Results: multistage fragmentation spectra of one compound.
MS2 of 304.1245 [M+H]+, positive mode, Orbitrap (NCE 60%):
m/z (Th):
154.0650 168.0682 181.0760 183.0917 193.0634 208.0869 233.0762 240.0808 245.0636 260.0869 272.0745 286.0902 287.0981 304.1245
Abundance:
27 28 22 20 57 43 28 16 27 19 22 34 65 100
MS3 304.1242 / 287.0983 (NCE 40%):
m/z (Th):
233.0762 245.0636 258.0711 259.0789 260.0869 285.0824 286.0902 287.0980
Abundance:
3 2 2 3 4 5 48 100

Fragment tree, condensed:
C19H15FN3+, minus H3N gives C19H12FN2+
Q: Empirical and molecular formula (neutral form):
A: C19H14FN3
Q: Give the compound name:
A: 2-amino-6-(4-fluorophenyl)-4-(4-methylphenyl)nicotinonitrile
Q: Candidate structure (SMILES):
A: Nc1nc(-c2ccc(F)cc2)cc(-c2ccc(C)cc2)c1C#N
